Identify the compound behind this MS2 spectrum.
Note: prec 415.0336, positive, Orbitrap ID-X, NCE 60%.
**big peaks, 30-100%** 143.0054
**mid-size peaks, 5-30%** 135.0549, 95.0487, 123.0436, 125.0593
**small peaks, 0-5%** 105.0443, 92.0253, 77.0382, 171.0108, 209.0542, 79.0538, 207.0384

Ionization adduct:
[M+H]+
Formula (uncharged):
C17H16ClFN2O3S2
Which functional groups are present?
methoxy, sulfonamide, thioether, benzene ring, aryl fluoride, aryl chloride
What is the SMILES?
COc1ccc(S(=O)(=O)N2CCN=C2SCc2c(F)cccc2Cl)cc1
